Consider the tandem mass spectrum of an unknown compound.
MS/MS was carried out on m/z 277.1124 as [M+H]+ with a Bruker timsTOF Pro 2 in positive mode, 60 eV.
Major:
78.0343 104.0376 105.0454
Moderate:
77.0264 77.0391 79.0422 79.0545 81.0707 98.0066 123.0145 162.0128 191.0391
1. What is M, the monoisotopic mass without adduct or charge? 276.1045
2. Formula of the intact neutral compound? C13H16N4OS
3. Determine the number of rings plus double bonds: 8
4. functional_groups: alcohol; aniline nitrogen; pyridine; piperidine
5. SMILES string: OCC1CCCN(c2nnc(-c3ccccn3)s2)C1
6. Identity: {1-[5-(pyridin-2-yl)-1,3,4-thiadiazol-2-yl]piperidin-3-yl}methanol
